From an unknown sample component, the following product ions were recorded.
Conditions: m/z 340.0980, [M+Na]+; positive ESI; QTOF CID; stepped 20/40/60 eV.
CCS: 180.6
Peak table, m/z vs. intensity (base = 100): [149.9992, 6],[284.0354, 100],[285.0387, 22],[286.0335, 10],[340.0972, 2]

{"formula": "C17H19NO3S", "smiles": "CC(C)(C)OC(=O)C(NC(=O)c1cccs1)c1ccccc1"}
